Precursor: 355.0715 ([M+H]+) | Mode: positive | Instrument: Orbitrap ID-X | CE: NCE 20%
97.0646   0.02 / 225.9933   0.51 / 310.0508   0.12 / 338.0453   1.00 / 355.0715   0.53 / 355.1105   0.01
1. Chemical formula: C15H16Cl2N4O2
2. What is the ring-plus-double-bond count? 9
3. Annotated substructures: amide, benzene ring, aryl chloride
4. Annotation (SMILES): NC(=O)C1(CNc2cnc3cc(Cl)c(Cl)cc3n2)CCOCC1
